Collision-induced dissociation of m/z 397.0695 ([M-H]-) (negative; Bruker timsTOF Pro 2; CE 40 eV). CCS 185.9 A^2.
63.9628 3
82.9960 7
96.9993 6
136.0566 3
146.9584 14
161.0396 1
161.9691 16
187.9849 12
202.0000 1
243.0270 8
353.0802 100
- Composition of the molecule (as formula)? C17H19FN2O4S2
- Enter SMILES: O=C(O)C(c1ccc(F)cc1)N1CCC(NS(=O)(=O)c2cccs2)CC1
- Compound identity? 2-(4-fluorophenyl)-2-[4-(thiophene-2-sulfonamido)piperidin-1-yl]acetic acid
